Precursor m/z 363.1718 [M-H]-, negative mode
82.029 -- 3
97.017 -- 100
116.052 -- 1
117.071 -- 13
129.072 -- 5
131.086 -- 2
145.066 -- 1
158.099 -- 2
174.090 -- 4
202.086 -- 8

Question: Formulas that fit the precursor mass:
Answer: C22H24N2O3 (+1.1 ppm), C17H27F3N2OS (-1.5 ppm), C12H22F2N8O3 (+2.2 ppm), C19H31ClF2S (-3.4 ppm); 61 CHNOPSFCl formulas within 10 ppm
Question: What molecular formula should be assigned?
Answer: C22H24N2O3
Question: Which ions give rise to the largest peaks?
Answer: 202.086 C12H12NO2-, 129.072 C10H9-, 117.071 C9H9-, 97.017 C4H3NO2-, 82.029 C4H4NO-
Question: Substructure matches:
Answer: ester, amide, methoxy, benzene ring, indole
Question: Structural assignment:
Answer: [nH]1cc(CC(NC(=O)CCc2ccc(C)cc2)C(=O)OC)c2ccccc12
Question: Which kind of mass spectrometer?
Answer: Bruker timsTOF Pro 2
Question: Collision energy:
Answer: 60 eV
Question: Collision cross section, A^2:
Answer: 185.6
